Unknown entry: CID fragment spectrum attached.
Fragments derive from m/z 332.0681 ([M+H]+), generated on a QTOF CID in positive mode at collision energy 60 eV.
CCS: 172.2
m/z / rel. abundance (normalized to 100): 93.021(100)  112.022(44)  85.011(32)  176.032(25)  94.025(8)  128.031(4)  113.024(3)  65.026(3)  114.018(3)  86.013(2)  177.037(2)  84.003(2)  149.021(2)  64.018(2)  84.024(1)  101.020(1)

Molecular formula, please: C13H12F3N3O2S
Putative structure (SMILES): O(CC(F)(F)F)c1cccc(C(=O)NCCc2cscn2)n1
